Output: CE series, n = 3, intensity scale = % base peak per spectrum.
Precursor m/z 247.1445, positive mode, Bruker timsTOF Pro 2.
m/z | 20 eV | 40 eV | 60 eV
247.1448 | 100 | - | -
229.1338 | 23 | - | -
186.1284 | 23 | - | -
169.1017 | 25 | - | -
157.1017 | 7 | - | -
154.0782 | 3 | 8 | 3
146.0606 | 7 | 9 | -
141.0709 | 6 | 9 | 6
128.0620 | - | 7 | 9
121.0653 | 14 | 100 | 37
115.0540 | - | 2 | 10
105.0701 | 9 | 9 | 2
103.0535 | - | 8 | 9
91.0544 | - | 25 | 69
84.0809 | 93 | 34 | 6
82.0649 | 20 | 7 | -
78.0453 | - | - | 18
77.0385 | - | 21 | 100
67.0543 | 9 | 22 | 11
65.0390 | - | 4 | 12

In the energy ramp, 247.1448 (C14H19N2O2+) starts as the base peak and 77.0385 (C6H5+) ends as it.
Anyone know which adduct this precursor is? [M+H-CH3OH]+
Molecular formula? C15H22N2O3
Structure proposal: COC1(CNC(=O)NCc2cccc(CO)c2)CCC1
